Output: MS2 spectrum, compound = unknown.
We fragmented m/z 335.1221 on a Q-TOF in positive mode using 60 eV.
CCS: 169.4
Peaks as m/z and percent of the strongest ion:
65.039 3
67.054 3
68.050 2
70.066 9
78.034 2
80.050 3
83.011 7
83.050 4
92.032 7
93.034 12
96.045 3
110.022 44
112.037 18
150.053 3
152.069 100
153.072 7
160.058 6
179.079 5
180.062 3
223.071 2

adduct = [M+H]+
fragments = 152.069 C6H9F3N+; 112.037 C3H5F3N+; 110.022 C3H3F3N+
formula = C14H17F3N2O4
groups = carboxylic acid; amide; lactam; trifluoromethyl
smiles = O=C1C(NC(=O)C2(C(=O)O)CC=CC2)CCCN1CC(F)(F)F
